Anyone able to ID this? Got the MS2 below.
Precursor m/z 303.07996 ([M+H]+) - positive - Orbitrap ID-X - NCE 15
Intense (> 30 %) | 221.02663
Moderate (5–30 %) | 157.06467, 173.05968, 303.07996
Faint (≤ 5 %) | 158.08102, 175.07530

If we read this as [M+H]+, the neutral should be 303.07996 - 1.0073 = 302.0727 Da.
Mass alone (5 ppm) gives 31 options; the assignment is C15H14N2O3S, error +0.6 ppm, RDBE 10.
Identify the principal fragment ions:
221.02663 C11H9O3S+, loss of C4H6N2
157.06467 C11H9O+, loss of C4H6N2O2S
This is 1-[(4-methoxynaphthyl)sulfonyl]-4-methylimidazole (C15H14N2O3S): COc1ccc(S(=O)(=O)n2cnc(C)c2)c2ccccc12
